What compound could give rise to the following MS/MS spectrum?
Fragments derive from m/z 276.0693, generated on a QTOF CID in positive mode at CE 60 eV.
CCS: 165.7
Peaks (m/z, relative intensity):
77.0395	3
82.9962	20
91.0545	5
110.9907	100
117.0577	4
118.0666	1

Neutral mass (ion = [M+H]+): 276.0693 - 1.0073 = 275.0620 Da.
Elemental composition C14H13NO3S (+1.5 ppm, RDBE 9), picked from 33 formulas within 10 ppm.
Candidate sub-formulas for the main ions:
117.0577 C8H7N+, loss of C6H7O3S
110.9907 C5H3OS+, loss of C9H11NO2
91.0545 C7H7+, loss of C7H7NO3S; benzyl/tropylium
82.9962 C4H3S+, loss of C10H11NO3
Record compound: 3-[4-(thiophene-3-amido)phenyl]propanoic acid [C14H13NO3S] O=C(O)CCc1ccc(NC(=O)c2ccsc2)cc1
